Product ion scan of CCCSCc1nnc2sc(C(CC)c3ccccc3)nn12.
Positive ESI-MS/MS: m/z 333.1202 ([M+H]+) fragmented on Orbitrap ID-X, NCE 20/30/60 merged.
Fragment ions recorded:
83.990, 1000 / 257.085, 615 / 333.120, 603 / 91.054, 282 / 56.979, 83 / 119.085, 65 / 232.090, 33
